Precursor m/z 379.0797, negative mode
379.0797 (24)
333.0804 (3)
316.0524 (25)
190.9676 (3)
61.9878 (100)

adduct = [M+Cl]-
candidate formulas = C16H19ClF2N2O2 (0.0 ppm), C11H25ClN4O2S2 (-1.3 ppm), C18H23Cl2FO (-2.0 ppm), C14H23F3O2S2 (+3.3 ppm); 42 CHNOPSFCl formulas within 5 ppm
formula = C16H19ClF2N2O2
smiles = O=C(NC1CCC(F)(F)CC1)NC1CCOc2c(Cl)cccc21
instrument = Orbitrap ID-X
collision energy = stepped or merged NCE 20/30/60
